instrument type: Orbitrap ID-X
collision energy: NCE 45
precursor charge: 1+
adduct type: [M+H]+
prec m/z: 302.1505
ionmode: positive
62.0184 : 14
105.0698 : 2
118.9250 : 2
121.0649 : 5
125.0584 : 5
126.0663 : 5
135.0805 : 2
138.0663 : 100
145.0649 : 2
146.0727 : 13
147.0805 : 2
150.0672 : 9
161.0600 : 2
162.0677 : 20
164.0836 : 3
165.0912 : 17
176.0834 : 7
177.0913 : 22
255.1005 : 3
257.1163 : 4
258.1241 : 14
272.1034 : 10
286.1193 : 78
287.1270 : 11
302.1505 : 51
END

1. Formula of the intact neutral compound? C16H19N3O3
2. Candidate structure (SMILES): COc1cc(N2CCc3cc(OC)c(OC)cc3C2)ncn1
